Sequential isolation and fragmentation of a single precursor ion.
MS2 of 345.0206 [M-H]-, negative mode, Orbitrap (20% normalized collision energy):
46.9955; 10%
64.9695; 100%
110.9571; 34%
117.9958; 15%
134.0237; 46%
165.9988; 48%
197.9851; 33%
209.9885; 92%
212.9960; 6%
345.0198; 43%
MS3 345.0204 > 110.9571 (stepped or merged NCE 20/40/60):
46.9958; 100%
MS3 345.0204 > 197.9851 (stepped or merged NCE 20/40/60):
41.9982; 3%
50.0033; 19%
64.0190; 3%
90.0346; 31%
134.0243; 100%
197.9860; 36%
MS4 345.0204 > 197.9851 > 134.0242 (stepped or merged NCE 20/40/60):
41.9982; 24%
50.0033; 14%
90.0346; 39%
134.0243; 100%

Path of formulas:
C12H13N2O6S2- -(C5H9NO2S)-> C7H4NO4S- -(O2S)-> C7H4NO2-
Q: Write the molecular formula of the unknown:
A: C12H14N2O6S2
Q: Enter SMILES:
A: CSCCC(NS(=O)(=O)c1ccc2[nH]c(=O)oc2c1)C(=O)O
